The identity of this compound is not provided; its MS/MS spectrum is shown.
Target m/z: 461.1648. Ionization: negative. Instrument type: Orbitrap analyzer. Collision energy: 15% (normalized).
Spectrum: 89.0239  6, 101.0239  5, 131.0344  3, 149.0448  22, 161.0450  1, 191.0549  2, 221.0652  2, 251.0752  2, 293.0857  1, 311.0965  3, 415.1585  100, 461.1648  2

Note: [M+HCOO]- assumed; M = 461.1648 - 44.9982 = 416.1666 Da.
Mass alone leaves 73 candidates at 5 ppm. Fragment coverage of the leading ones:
C18H23F3N4O4 -1.3 ppm, 100%
C13H29N4O9P -1.5 ppm, 100%
C19H28O10 -4.0 ppm, 100%
Parsimony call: C19H28O10 (-4.0 ppm, RDBE 6) beats C18H23F3N4O4, which covers the fragments equally but needs more heteroatom kinds.
Given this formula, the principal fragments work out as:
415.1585 C19H27O10-, loss of formic acid from the adduct (CH2O2)
149.0448 C5H9O5-, loss of C15H20O7
131.0344 C5H7O4-, loss of C15H22O8
101.0239 C4H5O3-, loss of C16H24O9
89.0239 C3H5O3-, loss of C17H24O9
Putative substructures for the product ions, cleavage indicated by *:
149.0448 *OC1OCC(O)(CO)C1O
131.0344 *C1OCC(O)(CO)C1O
101.0239 *C1OCC(*)(O)C1O
Biosynthetic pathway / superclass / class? Shikimates and Phenylpropanoids / Phenylethanoids (C6-C2) / Phenylethanoids
Best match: Icariside D1 (C19H28O10), SMILES OCC1(O)COC(OCC2OC(OCCc3ccccc3)C(O)C(O)C2O)C1O
